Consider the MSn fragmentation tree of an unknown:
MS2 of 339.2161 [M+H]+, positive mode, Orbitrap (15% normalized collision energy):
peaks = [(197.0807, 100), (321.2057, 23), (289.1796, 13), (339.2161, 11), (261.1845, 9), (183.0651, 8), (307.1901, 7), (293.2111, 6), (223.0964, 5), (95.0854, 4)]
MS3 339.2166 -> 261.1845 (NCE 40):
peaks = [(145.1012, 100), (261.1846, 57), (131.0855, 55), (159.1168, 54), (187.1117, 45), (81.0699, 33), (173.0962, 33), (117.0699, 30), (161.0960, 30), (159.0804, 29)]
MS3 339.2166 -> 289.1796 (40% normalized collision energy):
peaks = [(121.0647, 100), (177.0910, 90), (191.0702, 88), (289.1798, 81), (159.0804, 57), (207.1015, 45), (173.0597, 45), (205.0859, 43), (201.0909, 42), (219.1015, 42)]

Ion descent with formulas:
C19H31O5+ -(C2H6O3)-> C17H25O2+
C19H31O5+ -(CH6O2)-> C18H25O3+
formula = C19H30O5
class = Quinone and hydroquinone lipids
smiles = COC1=C(OC)C(=O)C(CCCCCCCCCCO)=C(C)C1=O
name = idebenone
